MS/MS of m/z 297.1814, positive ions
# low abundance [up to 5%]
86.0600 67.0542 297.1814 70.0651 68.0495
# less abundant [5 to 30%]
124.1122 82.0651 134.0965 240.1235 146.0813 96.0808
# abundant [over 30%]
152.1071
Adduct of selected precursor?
[M+H]+
Best-fit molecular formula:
C15H24N2O4
Formula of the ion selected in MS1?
C15H25N2O4+
Diagnostic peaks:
70.0651 = pyrrolinium (proline/pyrrolidine immonium)
rdbe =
5
Enter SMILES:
COC(=O)C1CC(O)CN1C(=O)C1CCN(C2CC2)CC1
Instrument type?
Orbitrap ID-X
Energy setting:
NCE 45%
